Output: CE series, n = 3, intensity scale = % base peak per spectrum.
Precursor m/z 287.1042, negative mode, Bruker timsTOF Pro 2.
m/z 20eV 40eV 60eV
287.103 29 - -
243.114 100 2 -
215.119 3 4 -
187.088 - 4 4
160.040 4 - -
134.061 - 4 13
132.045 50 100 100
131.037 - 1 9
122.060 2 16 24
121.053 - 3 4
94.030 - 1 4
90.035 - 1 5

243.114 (C14H15N2O2-) is most intense at low collision energy but is overtaken by 132.045 (C8H6NO-) at high collision energy.
{"adduct": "[M-H]-", "fragments": "243.114 C14H15N2O2-, 134.061 C8H8NO-, 132.045 C8H6NO-, 122.060 C7H8NO-", "formula": "C15H16N2O4", "smiles": "OC(=O)C1CCCCN1C(=O)c1cc2nc(C)ccc2o1", "name": "1-{5-methylfuro[3,2-b]pyridine-2-carbonyl}piperidine-2-carboxylic acid"}
